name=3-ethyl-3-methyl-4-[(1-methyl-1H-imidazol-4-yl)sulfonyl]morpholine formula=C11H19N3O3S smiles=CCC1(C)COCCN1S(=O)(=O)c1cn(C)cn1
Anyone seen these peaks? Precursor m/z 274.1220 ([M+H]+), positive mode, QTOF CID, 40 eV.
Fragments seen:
81.045 / 618 "C4H5N2+"
82.053 / 1000 "C4H6N2+"
83.061 / 683 "C4H7N2+"
95.061 / 384
96.056 / 412
96.069 / 560
97.040 / 129
97.065 / 448 "C6H9O+"
124.087 / 76
145.008 / 730 "C4H5N2O2S+"
147.023 / 558 "C4H7N2O2S+"
161.026 / 196 "C6H9O3S+"
162.034 / 589 "C4H8N3O2S+"
188.050 / 568 "C6H10N3O2S+"
204.043 / 222 "C6H10N3O3S+"
206.060 / 436 "C6H12N3O3S+"
Ion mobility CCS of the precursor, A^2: 159.4
